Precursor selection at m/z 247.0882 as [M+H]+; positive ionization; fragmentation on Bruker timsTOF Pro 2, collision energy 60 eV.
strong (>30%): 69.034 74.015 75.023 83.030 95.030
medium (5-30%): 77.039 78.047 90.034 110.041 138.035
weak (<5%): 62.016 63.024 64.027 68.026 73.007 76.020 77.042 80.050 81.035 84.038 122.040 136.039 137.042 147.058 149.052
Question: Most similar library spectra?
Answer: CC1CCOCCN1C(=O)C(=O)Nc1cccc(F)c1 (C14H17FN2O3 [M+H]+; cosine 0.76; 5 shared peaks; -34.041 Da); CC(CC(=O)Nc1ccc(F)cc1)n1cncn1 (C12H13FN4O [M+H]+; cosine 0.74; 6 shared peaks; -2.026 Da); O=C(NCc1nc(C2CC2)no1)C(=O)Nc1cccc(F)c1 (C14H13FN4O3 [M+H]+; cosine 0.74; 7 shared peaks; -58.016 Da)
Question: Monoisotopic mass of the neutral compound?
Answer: 246.0805
Question: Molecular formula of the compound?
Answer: C13H11FN2O2
Question: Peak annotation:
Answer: 138.035 C7H5FNO+, 110.041 C6H5FN+, 95.030 C6H4F+, 90.034 C6H4N+, 77.039 C6H5+, 75.023 C6H3+, 74.015 C6H2+, 73.007 C6H+
Question: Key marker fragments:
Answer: 77.039 = phenyl
Question: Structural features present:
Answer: amide, benzene ring, aryl fluoride
Question: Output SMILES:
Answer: O=C(Nc1cccc(F)c1)c1cc(C2CC2)on1
Question: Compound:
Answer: 5-cyclopropyl-N-(3-fluorophenyl)-1,2-oxazole-3-carboxamide
